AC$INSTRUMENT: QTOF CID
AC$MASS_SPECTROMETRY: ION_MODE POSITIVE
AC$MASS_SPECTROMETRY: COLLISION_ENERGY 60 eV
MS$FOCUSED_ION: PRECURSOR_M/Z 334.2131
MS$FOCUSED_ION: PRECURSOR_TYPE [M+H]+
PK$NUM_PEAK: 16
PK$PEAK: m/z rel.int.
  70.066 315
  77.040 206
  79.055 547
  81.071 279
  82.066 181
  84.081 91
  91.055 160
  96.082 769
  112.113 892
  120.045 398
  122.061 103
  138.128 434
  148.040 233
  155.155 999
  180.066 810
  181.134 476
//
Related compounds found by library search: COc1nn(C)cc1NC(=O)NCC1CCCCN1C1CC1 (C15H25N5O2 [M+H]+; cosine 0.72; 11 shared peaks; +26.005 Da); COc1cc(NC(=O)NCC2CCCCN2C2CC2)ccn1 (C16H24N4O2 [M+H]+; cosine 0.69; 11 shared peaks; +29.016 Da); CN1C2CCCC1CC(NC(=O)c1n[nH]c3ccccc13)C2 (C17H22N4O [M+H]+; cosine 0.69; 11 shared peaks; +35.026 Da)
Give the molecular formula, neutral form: C18H27N3O3
State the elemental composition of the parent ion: C18H28N3O3+
Anyone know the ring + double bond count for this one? 7
Can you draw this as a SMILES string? COC(=O)c1c(C)[nH]c(C(=O)NC2CC3CCCC(C2)N3C)c1C
Which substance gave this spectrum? methyl 2,4-dimethyl-5-({9-methyl-9-azabicyclo[3.3.1]nonan-3-yl}carbamoyl)-1H-pyrrole-3-carboxylate
